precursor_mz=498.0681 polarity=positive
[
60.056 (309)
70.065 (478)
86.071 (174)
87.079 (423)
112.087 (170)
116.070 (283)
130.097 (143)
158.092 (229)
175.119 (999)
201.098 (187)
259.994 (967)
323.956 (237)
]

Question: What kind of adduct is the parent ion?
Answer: [M+H]+
Question: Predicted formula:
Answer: C17H19N7O5S3
Question: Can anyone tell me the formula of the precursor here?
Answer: C17H20N7O5S3+
Question: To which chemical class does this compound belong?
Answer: Carboxylic acids and derivatives / Amino acids, peptides, and analogues
Question: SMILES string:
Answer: NC(N)=NCCCC(NC(=O)c1sccc1NS(=O)(=O)c1cccc2nsnc12)C(=O)O
Question: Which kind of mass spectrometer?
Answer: Orbitrap ID-X
Question: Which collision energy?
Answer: 45% (normalized)
